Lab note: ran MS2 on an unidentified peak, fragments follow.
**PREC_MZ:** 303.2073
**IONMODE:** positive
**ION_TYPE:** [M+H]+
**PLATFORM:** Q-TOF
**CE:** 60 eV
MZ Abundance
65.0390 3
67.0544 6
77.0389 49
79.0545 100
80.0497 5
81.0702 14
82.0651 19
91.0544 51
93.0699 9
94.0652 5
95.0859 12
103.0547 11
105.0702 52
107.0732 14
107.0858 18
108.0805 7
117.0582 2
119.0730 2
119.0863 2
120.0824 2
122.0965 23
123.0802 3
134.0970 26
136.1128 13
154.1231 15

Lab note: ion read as [M+H]+, so M = 303.2073 - 1.0073 = 302.2000 Da.
There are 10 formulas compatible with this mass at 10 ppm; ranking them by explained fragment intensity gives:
C18H26N2O2 +2.0 ppm, 100%
C11H23FN8O +7.1 ppm, 98%
C11H26N8S -0.3 ppm, 94%
Fragment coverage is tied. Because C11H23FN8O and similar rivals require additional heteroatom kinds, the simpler C18H26N2O2 is chosen (+2.0 ppm; RDBE 7).
Fragment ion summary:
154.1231 C9H16NO+, loss of C9H11NO
134.0970 C9H12N+, loss of C9H15NO2
122.0965 C8H12N+, loss of C10H15NO2
107.0858 C8H11+, loss of C10H16N2O2
105.0702 C8H9+, loss of C10H18N2O2
91.0544 C7H7+, loss of C11H20N2O2
82.0651 C5H8N+, loss of C13H19NO2
79.0545 C6H7+, loss of C12H20N2O2
77.0389 C6H5+, loss of C12H22N2O2; phenyl
Taken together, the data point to Cc1ccc(NC(=O)CN2CC3CCC2(CO)CC3)c(C)c1 (C18H26N2O2).
